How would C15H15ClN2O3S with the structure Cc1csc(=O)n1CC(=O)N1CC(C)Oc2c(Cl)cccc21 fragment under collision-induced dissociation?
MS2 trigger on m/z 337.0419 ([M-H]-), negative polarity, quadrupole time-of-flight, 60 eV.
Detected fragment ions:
{"peak_list": [[94.0300,0.28,"C5H4NO-"],[98.0073,0.92,"C4H4NS-"],[124.9921,0.06],[126.0020,1.00,"C5H4NOS-"],[131.0372,0.96],[140.9987,0.87],[145.0544,0.07],[182.0378,0.16,"C9H9ClNO-"]]}
Collision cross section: 177.0
